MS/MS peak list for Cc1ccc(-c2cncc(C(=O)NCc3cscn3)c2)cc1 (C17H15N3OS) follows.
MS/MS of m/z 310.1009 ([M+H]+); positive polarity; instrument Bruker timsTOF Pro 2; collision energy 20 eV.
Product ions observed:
98.006[17], 168.082[11], 196.076[100], 292.091[7], 310.102[93]
Ion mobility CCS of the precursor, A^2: 181.3
